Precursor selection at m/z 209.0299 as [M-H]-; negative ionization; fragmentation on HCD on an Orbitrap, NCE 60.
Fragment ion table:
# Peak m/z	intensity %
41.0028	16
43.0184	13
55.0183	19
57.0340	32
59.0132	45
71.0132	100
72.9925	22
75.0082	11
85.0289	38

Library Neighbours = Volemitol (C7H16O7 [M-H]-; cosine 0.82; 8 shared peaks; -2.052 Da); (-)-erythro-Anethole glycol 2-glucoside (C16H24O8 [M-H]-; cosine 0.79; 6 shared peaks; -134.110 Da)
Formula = C6H10O8
Fragments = 85.0289 C4H5O2-; 71.0132 C3H3O2-; 59.0132 C2H3O2-
Np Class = Fatty acids > Fatty Acids and Conjugates > Hydroxy fatty acids
Smiles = O=C(O)C(O)C(O)C(O)C(O)C(=O)O
Name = mucic acid
Reported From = Homo sapiens, Solanum lycopersicum and 1 more
